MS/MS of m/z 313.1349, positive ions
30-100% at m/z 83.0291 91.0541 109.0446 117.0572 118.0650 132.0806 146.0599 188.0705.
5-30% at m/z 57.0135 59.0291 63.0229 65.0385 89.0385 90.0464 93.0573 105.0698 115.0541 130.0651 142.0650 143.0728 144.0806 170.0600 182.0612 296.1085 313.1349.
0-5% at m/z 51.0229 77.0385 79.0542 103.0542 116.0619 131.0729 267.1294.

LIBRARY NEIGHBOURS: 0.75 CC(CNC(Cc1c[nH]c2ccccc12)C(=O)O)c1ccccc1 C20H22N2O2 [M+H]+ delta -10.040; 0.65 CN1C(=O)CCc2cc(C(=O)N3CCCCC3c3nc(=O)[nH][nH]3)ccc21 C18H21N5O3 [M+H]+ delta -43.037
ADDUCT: [M+H]+
NEUTRAL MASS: 312.1274
CANDIDATE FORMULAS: C18H17FN2O2 (+0.7 ppm), C11H17FN8S (-1.5 ppm), C21H16N2O (+4.4 ppm); 21 CHNOPSFCl formulas within 5 ppm
FORMULA: C18H17FN2O2
FRAGMENTS: 188.0705 C11H10NO2+; 132.0806 C9H10N+; 118.0650 C8H8N+; 109.0446 C7H6F+; 91.0541 C7H7+
DIAGNOSTIC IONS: 109.0446 = fluorobenzyl, 91.0541 = benzyl/tropylium
GROUPS: carboxylic acid; secondary amine; benzene ring; indole; aryl fluoride
NAME: N-(2-fluorobenzyl)tryptophan
SMILES: O=C(O)C(Cc1c[nH]c2ccccc12)NCc1ccccc1F
INSTRUMENT: Orbitrap ID-X, MSn scans merged into one pseudo-MS2
COLLISION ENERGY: NCE 20/30/40/60 merged
